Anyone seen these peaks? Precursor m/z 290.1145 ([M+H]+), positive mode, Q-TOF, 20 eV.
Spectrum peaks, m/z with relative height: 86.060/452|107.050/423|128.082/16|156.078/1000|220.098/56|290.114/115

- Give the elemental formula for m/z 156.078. C6H10N3O2+
- What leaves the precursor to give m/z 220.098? C2H2N2O
- Which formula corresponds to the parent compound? C14H15N3O4
- Moieties: amide, phenol, benzene ring, morpholine
- Structure, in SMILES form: O=C(Cc1cccc(O)c1)N1CCOCC1c1ncon1
